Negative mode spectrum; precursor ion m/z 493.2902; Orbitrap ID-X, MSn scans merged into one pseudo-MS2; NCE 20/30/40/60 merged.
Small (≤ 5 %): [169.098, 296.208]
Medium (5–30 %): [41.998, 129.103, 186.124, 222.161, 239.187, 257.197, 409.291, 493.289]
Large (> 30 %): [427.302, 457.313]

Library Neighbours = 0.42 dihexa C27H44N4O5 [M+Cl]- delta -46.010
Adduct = [M+Cl]-
Neutral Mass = 458.3217
Candidate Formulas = C16H43ClN10O3 (0.0 ppm), C15H43N10O4P (+0.4 ppm), C21H42N6O5 (-1.9 ppm), C17H38F4N10 (-2.0 ppm), C25H42N6S (+3.6 ppm); 25 CHNOPSFCl formulas within 5 ppm
Formula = C21H42N6O5
Fragments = 457.313 C21H41N6O5-; 427.302 C20H39N6O4-; 409.291 C20H37N6O3-; 239.187 C12H23N4O-; 222.161 C12H20N3O-
Smiles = CC(C)CC(N)C(=O)NC(CO)C(=O)NC(CCCCN)C(=O)NC(CC(C)C)C(N)=O
Name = LSKL, Inhibitor of Thrombospondin (TSP-1)
